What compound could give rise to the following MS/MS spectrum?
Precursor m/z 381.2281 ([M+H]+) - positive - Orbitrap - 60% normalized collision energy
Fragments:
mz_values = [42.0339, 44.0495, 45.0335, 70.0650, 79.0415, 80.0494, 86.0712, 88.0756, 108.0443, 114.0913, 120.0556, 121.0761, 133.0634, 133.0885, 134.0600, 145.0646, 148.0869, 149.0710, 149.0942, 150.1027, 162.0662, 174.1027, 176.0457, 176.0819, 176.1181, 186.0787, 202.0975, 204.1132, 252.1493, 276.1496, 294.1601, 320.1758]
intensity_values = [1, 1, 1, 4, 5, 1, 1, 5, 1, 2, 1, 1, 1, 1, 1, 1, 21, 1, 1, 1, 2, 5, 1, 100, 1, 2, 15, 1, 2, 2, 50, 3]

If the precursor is [M+H]+, then M = 381.2281 - 1.0073 = 380.2208 Da.
Exam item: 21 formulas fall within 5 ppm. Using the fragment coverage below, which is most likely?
C22H28N4O2 -1.1 ppm, 100%
C17H29ClN8 +1.2 ppm, 94%
C15H25FN10O +3.0 ppm, 100%
Candidate C22H28N4O2 preferred (-1.1 ppm, RDBE 11); candidates such as C15H25FN10O achieve the same coverage only with more heteroatom kinds.
Explaining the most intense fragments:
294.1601 C18H20N3O+, loss of C4H9NO
202.0975 C11H12N3O+, loss of C11H17NO
176.0819 C9H10N3O+, loss of C13H19NO
174.1027 C10H12N3+, loss of C12H17NO2
148.0869 C8H10N3+, loss of C14H19NO2
88.0756 C4H10NO+, loss of C18H19N3O
79.0415 C5H5N+, loss of C17H24N3O2
Predicted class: Diazinanes / Piperazines
Result: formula C22H28N4O2, SMILES Cc1cccc(C2CC(=O)c3c(C)nc(N4CCN(CCO)CC4)nc3C2)c1
